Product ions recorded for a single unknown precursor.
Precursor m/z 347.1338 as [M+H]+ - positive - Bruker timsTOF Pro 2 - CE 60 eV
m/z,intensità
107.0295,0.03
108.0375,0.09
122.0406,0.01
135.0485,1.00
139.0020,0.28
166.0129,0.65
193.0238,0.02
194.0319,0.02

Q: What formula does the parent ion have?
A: C17H20FN4OS+
Q: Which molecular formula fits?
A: C17H19FN4OS
Q: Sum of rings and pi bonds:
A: 10
Q: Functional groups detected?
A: alcohol; benzene ring; piperidine; imidazole; aryl fluoride
Q: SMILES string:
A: CC(O)C1CCCN(c2nn3cc(-c4ccc(F)cc4)nc3s2)C1
Q: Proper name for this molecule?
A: 1-{1-[6-(4-fluorophenyl)imidazo[2,1-b][1,3,4]thiadiazol-2-yl]piperidin-3-yl}ethan-1-ol
